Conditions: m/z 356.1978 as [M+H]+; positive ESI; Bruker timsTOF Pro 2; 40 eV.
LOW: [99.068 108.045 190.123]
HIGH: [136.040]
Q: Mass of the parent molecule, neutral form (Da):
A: 355.1896
Q: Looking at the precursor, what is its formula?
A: C20H26N3O3+
Q: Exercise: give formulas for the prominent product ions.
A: 190.123 C12H16NO+, 136.040 C7H6NO2+, 99.068 C5H9NO+
Q: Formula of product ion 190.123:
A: C12H16NO+
Q: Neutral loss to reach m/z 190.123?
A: C8H10N2O2
Q: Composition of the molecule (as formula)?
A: C20H25N3O3
Q: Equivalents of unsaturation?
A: 10
Q: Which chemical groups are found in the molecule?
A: amide, tertiary amine, benzene ring, pyridine, morpholine
Q: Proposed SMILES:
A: Cc1cc(=O)[nH]cc1C(=O)N(C)CC1OCCN(C)C1c1ccccc1
